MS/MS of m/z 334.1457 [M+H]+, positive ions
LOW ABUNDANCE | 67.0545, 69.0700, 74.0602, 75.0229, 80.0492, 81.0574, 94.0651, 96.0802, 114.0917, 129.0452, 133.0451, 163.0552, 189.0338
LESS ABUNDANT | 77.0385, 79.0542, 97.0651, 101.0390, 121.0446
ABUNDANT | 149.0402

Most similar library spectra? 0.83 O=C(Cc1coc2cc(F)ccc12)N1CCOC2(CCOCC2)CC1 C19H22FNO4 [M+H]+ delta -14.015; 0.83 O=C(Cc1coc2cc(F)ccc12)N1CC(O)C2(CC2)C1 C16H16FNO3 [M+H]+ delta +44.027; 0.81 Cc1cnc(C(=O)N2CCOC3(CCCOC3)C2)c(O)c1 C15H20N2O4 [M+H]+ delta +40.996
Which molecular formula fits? C18H20FNO4
Are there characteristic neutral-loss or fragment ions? 77.0385 = phenyl
In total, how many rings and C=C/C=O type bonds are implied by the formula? 9
Best-matching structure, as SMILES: O=C(Cc1coc2cc(F)ccc12)N1CCOC2(CCCOC2)C1
MS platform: Bruker timsTOF Pro 2
Energy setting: 60 eV
CCS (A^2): 175.1
